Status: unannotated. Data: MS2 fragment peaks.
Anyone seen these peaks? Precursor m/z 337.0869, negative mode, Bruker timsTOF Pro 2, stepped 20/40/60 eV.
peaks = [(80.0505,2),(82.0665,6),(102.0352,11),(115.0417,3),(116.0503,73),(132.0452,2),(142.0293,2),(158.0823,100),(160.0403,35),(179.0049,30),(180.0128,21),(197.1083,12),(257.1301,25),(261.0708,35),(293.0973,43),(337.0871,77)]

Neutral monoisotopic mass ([M-H]-): 337.0869 + 1.0073 = 338.0942 Da
Filtering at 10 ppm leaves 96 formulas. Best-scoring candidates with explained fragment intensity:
C14H16FN4O3P -0.7 ppm, 94%
C15H16ClFN4O2 -1.2 ppm, 94%
C15H18N2O5S +1.6 ppm, 100%
C17H15N4O2P +2.7 ppm, 94%
Scoring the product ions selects C15H18N2O5S (mass error +1.6 ppm, RDBE 8).
Going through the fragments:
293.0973 C14H17N2O3S-, loss of carbon dioxide (CO2)
261.0708 C13H13N2O2S-, loss of C2H4O3
180.0128 C8H6NO2S-, loss of C7H11NO3
179.0049 C8H5NO2S-, loss of C7H12NO3
158.0823 C7H12NO3-, loss of C8H5NO2S
116.0503 C8H6N-, loss of C7H11NO5S
102.0352 C7H4N-, loss of C8H13NO5S
Pieces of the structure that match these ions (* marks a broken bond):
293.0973 *C1(COC)CCCN1S(=O)(=O)Cc1cccc(C#N)c1
261.0708 *CC1(*)CCCN1S(=O)(=O)Cc1cccc(C#N)c1
180.0128 *S(=O)(=O)Cc1cccc(C#N)c1
179.0049 *S(=O)(=O)Cc1cccc(C#N)c1
Thus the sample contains 1-[(3-cyanophenyl)methanesulfonyl]-2-(methoxymethyl)pyrrolidine-2-carboxylic acid (C15H18N2O5S), drawn as COCC1(C(=O)O)CCCN1S(=O)(=O)Cc1cccc(C#N)c1.
